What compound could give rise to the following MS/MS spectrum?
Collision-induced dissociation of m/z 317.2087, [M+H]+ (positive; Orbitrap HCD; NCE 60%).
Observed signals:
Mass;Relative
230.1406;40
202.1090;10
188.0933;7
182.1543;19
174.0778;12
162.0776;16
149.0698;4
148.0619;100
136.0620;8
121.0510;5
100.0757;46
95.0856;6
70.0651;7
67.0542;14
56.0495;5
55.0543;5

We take [M+H]+, so the intact neutral weighs 317.2087 - 1.0073 = 316.2014 Da.
There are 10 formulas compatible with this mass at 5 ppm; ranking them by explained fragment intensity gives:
C16H24N6O +0.8 ppm, 100%
C14H29N4O2P -4.4 ppm, 47%
C13H25FN6O2 -2.8 ppm, 34%
C15H29ClN4O -5.0 ppm, 34%
C11H24F4N6 +5.0 ppm, 19%
Flag: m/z 148.0619 has no C14H29N4O2P-derived formula; C16H24N6O gives C6H6N5+.
Top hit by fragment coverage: C16H24N6O [+0.8 ppm, RDBE 8]
Observed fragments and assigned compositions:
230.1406 C12H16N5+, loss of morpholine (C4H9NO)
182.1543 C11H20NO+, loss of C5H5N5
162.0776 C7H8N5+, loss of C9H17NO
148.0619 C6H6N5+, loss of C10H19NO
100.0757 C5H10NO+, loss of C11H15N5; methylene-morpholinium
Fragment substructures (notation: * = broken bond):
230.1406 *CCC1CCN(c2ncnc3[nH]ncc23)CC1
182.1543 *CCC(CC*)CCN1CCOCC1
100.0757 *CN1CCOCC1
So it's c1nc(N2CCC(CCN3CCOCC3)CC2)c2cn[nH]c2n1, which fits C16H24N6O.
